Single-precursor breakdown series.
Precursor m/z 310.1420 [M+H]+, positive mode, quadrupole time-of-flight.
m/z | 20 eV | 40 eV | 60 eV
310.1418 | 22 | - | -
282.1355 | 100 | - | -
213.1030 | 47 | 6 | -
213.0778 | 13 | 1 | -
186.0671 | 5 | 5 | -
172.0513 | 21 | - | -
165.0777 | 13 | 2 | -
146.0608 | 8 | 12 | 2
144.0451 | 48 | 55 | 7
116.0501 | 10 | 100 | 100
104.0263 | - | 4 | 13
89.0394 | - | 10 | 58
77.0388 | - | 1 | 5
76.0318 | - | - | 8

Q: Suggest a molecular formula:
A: C15H15N7O
Q: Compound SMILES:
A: O=C(c1ccccc1-n1ccnn1)N1CCC(n2cncn2)C1
